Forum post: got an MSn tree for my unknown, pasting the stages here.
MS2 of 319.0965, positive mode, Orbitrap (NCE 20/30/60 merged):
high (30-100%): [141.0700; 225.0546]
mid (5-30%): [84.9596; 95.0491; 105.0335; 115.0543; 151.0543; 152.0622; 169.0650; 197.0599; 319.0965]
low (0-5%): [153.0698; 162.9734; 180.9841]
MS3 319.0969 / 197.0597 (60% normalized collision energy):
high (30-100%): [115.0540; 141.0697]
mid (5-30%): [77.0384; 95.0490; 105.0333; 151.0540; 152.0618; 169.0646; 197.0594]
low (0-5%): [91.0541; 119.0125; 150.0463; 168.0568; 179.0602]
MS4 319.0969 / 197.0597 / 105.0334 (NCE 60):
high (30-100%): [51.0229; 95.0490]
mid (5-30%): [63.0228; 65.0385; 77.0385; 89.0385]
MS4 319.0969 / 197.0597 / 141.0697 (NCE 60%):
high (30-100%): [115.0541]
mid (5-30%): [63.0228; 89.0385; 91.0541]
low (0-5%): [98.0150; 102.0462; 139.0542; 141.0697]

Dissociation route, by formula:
C20H15O4+, minus C7H6O2 gives C13H9O2+, minus C6H4O gives C7H5O+
C20H15O4+, minus C7H6O2 gives C13H9O2+, minus C2O2 gives C11H9+
{"adduct": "[M+H]+", "formula": "C20H14O4", "smiles": "c1cccc2c1C(=O)OC2(c1ccc(O)cc1)c1ccc(O)cc1", "name": "phenolphthalein"}
